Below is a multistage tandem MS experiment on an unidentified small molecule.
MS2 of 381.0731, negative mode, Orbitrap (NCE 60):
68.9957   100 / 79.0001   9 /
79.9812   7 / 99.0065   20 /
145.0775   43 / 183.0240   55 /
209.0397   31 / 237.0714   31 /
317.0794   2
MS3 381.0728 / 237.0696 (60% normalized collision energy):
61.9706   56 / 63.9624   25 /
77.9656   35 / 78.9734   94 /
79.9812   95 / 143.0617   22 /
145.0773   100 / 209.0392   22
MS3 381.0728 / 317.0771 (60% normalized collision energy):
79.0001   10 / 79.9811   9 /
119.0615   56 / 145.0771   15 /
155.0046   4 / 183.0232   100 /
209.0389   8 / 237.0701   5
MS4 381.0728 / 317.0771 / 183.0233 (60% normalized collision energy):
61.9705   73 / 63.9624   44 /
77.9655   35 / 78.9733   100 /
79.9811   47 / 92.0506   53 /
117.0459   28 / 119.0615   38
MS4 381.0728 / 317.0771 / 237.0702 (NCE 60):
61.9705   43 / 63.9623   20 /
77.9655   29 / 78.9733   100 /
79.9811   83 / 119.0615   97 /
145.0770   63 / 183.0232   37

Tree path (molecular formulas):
C14H16F3N2O5S-, minus CHFO2 gives C13H15F2N2O3S-, minus C6H8F2O gives C7H7N2O2S-
C14H16F3N2O5S-, minus CHFO2 gives C13H15F2N2O3S-, minus C2H2F2O gives C11H13N2O2S-
Which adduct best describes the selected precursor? [M-H]-. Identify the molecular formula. C14H17F3N2O5S. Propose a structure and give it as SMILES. NS(=O)(=O)c1ccc(N2CCCC(OCC(F)(F)F)C2)c(C(=O)O)c1.
